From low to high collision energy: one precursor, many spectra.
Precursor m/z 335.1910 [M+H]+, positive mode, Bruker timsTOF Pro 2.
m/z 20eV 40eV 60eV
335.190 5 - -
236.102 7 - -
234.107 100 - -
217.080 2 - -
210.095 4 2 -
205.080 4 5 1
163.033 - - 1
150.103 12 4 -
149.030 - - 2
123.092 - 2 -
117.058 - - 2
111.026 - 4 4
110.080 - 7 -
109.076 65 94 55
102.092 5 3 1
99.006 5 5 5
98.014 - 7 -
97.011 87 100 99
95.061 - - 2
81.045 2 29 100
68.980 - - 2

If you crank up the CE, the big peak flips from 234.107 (C12H16N3S+) to 81.045 (C4H5N2+).
1. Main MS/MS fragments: 234.107 C12H16N3S+, 150.103 C8H12N3+, 109.076 C6H9N2+, 97.011 C5H5S+, 81.045 C4H5N2+
2. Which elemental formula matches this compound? C17H26N4OS
3. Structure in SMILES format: CC1CN(C(CNCc2cnn(CC)c2)c2cccs2)CCO1
